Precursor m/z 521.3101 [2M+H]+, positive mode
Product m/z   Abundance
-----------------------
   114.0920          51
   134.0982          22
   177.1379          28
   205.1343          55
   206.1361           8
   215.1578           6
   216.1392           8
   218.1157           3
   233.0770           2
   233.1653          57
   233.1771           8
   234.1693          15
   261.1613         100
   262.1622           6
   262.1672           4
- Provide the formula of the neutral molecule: C15H20N2O2
- Annotate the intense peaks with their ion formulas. 261.1613 C15H21N2O2+, 233.1653 C14H21N2O+, 205.1343 C12H17N2O+
- What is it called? 3-benzyl-4-propanoyl-1,4-diazepan-2-one
- Putative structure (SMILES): CCC(=O)N1CCCNC(=O)C1Cc1ccccc1
- Which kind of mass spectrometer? Bruker timsTOF Pro 2
- Which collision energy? 40 eV
